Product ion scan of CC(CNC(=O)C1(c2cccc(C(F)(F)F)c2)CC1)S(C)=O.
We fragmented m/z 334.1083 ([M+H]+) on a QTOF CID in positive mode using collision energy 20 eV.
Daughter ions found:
S (above 30% of base peak): 270.1110 [C14H15F3NO+]
M (5-30%): 185.0580 [C10H8F3+]
W (below 5%): 334.1091 [C15H19F3NO2S+],213.0533
